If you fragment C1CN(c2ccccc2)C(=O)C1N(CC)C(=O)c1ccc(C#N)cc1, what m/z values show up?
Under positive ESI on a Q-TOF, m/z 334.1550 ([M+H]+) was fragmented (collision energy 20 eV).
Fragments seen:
102.0348  25 [C7H4N+]; 106.0658  205 [C7H8N+]; 130.0293  765 [C8H4NO+]; 132.0811  41 [C9H10N+]; 160.0765  65 [C10H10NO+]; 187.1237  28 [C12H15N2+]; 203.1190  352 [C12H15N2O+]; 235.0869  20; 334.1556  1000 [C20H20N3O2+]
Ion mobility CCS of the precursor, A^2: 184.9
